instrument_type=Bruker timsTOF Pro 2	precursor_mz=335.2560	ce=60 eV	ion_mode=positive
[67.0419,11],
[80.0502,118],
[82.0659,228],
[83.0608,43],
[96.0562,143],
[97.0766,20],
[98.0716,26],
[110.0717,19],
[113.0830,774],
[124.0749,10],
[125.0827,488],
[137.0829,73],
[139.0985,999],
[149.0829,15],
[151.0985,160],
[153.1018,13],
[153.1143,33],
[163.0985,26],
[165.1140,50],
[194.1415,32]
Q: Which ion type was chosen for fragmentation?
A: [M+H]+
Q: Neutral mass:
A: 334.2481
Q: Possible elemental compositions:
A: C17H30N6O (+1.8 ppm), C16H35ClN4O (-3.6 ppm), C16H34N2O5 (+5.8 ppm), C21H34O3 (-6.2 ppm), C17H35FN2OS (+9.9 ppm); 14 CHNOPSFCl formulas within 10 ppm
Q: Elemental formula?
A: C17H30N6O
Q: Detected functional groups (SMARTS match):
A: amide, tertiary amine, piperazine
Q: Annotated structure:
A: c1(C)nnc(N2CCN(CC(=O)NCC3CCCCC3)CC2)n1C
Q: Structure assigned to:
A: N-(cyclohexylmethyl)-2-[4-(4,5-dimethyl-4H-1,2,4-triazol-3-yl)piperazin-1-yl]acetamide
